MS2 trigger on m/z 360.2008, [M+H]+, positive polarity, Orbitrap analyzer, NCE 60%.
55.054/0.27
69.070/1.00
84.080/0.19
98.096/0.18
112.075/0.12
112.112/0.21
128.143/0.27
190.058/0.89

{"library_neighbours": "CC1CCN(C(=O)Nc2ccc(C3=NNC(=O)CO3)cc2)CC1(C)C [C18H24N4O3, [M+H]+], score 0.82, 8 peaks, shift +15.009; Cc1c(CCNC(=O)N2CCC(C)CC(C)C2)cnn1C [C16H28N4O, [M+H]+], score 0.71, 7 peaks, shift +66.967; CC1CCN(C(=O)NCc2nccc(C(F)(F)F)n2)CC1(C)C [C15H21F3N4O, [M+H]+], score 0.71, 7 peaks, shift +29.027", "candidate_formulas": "C12H30ClN5O5 (-0.1 ppm), C16H24F3N5O (+0.6 ppm), C12H26N9O2P (-3.3 ppm), C13H31ClFN5OS (+3.7 ppm); 23 CHNOPSFCl formulas within 5 ppm", "formula": "C16H24F3N5O", "smiles": "CC1(C)CCCN(C(=O)NCCNc2nccc(C(F)(F)F)n2)CC1"}
